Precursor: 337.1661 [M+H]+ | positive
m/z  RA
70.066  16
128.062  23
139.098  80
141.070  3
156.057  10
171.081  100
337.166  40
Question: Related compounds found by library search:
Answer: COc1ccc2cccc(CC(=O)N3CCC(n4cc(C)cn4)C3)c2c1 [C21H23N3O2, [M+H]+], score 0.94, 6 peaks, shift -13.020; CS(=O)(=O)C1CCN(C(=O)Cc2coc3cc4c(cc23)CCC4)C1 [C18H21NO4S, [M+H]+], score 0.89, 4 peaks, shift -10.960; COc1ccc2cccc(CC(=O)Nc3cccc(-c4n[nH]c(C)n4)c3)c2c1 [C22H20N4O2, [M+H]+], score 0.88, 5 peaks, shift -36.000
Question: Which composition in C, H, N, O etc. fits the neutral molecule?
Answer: C19H20N4O2
Question: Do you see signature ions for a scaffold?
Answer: 70.066 = pyrrolinium (proline/pyrrolidine immonium)
Question: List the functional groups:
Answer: amide, methoxy, benzene ring, pyrrolidine
Question: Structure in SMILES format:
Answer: COc1ccc2cccc(CC(=O)N3CCC(n4cncn4)C3)c2c1
Question: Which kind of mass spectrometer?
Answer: Bruker timsTOF Pro 2
Question: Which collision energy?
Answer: stepped 20/40/60 eV
Question: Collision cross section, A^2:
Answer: 169.9
